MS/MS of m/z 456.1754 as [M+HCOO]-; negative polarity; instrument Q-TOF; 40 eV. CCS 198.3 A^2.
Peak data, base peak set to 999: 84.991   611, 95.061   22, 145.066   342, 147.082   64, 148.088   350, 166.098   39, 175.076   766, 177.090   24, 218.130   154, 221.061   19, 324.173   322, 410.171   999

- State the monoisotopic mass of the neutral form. 411.1770
- What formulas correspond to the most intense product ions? 410.171 C20H23F3N3O3-; 175.076 C11H11O2-; 84.991 CF3O-
- Proposed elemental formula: C20H24F3N3O3
- Annotation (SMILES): Cc1nn(C)cc1CCC(=O)NC1(c2cccc(OC(F)(F)F)c2)CCOCC1
